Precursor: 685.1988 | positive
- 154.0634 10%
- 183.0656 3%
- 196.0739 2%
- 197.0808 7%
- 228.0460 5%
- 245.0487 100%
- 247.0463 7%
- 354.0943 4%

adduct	[2M+Na]+
formula	C18H18FNO2S
smiles	O=C(CS(=O)Cc1ccc(F)cc1)N1CCc2ccccc2C1
instrument	Bruker timsTOF Pro 2
collision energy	60 eV
ccs	254.9
